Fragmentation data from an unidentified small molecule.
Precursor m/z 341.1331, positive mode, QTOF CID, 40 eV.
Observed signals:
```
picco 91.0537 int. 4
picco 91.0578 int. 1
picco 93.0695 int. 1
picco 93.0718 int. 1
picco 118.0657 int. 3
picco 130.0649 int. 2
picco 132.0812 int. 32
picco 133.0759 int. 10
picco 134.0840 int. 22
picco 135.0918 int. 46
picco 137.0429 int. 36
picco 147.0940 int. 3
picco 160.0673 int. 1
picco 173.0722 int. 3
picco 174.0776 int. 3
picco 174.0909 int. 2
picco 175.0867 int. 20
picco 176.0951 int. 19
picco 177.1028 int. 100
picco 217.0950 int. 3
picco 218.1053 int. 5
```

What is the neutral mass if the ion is [M+H]+? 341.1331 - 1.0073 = 340.1258 Da.
Of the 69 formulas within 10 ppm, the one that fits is C19H20N2O2S (+3.7 ppm, RDBE 11).
Which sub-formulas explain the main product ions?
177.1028 C10H13N2O+, loss of C9H8OS
176.0951 C10H12N2O+, loss of C9H9OS
175.0867 C10H11N2O+, loss of C9H10OS
137.0429 C8H9S+, loss of C11H12N2O2
135.0918 C8H11N2+, loss of C11H10O2S
134.0840 C8H10N2+, loss of C11H11O2S
132.0812 C9H10N+, loss of C10H11NO2S
For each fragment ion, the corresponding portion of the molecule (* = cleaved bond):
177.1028 *Nc1ccc2c(c1)CCN2C(C)=O
176.0951 *Nc1ccc2c(c1)CCN2C(C)=O
175.0867 *Nc1ccc2c(c1)CCN2C(C)=O
137.0429 *CSc1ccc(C)cc1
Verdict: N-(1-acetyl-2,3-dihydro-1H-indol-5-yl)-2-[(4-methylphenyl)sulfanyl]acetamide, formula C19H20N2O2S, SMILES CC(=O)N1CCc2cc(NC(=O)CSc3ccc(C)cc3)ccc21.
